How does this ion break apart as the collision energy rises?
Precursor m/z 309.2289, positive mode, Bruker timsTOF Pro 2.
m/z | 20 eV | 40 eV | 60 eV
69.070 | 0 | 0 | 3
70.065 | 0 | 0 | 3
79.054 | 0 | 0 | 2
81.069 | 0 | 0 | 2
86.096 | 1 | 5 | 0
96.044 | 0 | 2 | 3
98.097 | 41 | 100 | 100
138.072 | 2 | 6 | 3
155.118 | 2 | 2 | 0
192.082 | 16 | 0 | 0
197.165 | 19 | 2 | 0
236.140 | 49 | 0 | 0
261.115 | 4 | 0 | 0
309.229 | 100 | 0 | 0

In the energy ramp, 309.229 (C16H29N4O2+) starts as the base peak and 98.097 (C6H12N+) ends as it.
adduct	[M+H]+
fragments	236.140 C12H18N3O2+; 197.165 C11H21N2O+; 98.097 C6H12N+
formula	C16H28N4O2
smiles	Cc1cc(CNC(=O)N2CCC(CN(C)C(C)C)CC2)on1
name	4-{[methyl(propan-2-yl)amino]methyl}-N-[(3-methyl-1,2-oxazol-5-yl)methyl]piperidine-1-carboxamide
